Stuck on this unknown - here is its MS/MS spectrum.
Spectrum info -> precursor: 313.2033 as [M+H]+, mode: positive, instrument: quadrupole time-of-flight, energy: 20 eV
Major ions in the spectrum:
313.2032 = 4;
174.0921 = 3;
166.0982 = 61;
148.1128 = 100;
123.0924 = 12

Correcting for [M+H]+, the parent compound comes out at 313.2033 - 1.0073 = 312.1960 Da.
Only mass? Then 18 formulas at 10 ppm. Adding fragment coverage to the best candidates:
C15H25FN4O2 -0.4 ppm, 98%
C18H24N4O +3.2 ppm, 100%
C15H28N4OS -7.6 ppm, 98%
Tied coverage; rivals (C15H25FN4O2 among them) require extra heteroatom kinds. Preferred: C18H24N4O, +3.2 ppm, RDBE 9.
Reading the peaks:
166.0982 C8H12N3O+, loss of C10H13N
148.1128 C10H14N+, loss of C8H11N3O
123.0924 C7H11N2+, loss of C11H14N2O
Structural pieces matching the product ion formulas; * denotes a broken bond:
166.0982 *C(=O)NC(C)Cc1cc(C)[nH]n1
148.1128 *N1CCc2c(C)cccc2C1
123.0924 *C(C)Cc1cc(C)[nH]n1
Structure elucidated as c1cc(C)c2c(c1)CN(C(=O)NC(C)Cc1cc(C)[nH]n1)CC2; its formula is C18H24N4O.
